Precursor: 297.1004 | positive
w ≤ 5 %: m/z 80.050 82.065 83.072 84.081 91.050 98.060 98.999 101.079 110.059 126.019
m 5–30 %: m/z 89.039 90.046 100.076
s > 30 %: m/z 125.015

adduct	[M+H]+
candidate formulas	C14H17ClN2O3 (+1.2 ppm), C15H12F4N2 (-1.8 ppm), C7H11F3N8O2 (-8.7 ppm), C12H16ClF3N2O (+9.4 ppm); 39 CHNOPSFCl formulas within 10 ppm
formula	C14H17ClN2O3
rdbe	7
smiles	NC(=O)C1(O)CCCN(C(=O)Cc2ccccc2Cl)C1
instrument	Bruker timsTOF Pro 2
collision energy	60 eV
ccs	162.3
